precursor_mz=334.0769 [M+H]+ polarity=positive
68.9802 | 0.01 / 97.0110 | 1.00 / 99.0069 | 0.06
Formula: C16H16ClN3OS
Fragments: 97.0110 C5H5S+
Rdbe: 10
Smiles: CC(C(=O)Nc1ccc(C#N)c(Cl)c1)N(C)Cc1cccs1
Instrument: Bruker timsTOF Pro 2
Collision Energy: 40 eV
Ccs: 185.1
